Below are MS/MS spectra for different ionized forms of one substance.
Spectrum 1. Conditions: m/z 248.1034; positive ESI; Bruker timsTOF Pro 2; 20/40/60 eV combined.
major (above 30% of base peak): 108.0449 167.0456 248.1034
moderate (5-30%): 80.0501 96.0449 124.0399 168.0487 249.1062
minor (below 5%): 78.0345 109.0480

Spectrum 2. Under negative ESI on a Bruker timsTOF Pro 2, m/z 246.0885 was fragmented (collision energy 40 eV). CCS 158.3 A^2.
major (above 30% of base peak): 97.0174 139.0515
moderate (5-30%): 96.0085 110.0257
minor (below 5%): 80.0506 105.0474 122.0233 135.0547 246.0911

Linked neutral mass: 247.0961 from 248.1034 as [M+H]+, 247.0958 from 246.0885 as [M-H]-
{"formula": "C12H13N3O3", "fragments": "from the [M+H]+ precursor, 167.0456 C7H7N2O3+; 124.0399 C6H6NO2+; 108.0449 C6H6NO+; 96.0449 C5H6NO+; 80.0501 C5H6N+", "smiles": "Cc1[nH]ccc1C(=O)N1CC2C(=O)NC(=O)C2C1", "name": "(3aR,6aS)-5-(2-methyl-1H-pyrrole-3-carbonyl)-octahydropyrrolo[3,4-c]pyrrole-1,3-dione"}
